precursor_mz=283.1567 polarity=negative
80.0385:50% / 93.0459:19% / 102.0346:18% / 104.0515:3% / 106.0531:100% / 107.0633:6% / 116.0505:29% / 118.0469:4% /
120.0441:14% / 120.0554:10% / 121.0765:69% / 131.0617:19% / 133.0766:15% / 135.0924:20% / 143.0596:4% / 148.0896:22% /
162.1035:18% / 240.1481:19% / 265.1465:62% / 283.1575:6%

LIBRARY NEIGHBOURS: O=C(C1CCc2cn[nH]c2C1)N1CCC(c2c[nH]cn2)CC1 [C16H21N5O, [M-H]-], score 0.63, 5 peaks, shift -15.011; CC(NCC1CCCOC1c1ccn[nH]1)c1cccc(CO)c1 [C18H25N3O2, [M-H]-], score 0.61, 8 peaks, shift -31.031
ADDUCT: [M-H]-
CANDIDATE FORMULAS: C16H20N4O (+0.9 ppm), C14H25N2O2P (-4.9 ppm), C9H17FN10 (+6.4 ppm), C11H26FN2O3P (-8.9 ppm); 17 CHNOPSFCl formulas within 10 ppm
FORMULA: C16H20N4O
PRECURSOR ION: C16H19N4O-
SMILES: NC(=O)c1cccc(CN2CCCCC2c2ncc[nH]2)c1
INSTRUMENT: Bruker timsTOF Pro 2
COLLISION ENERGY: 40 eV
CCS: 165.2
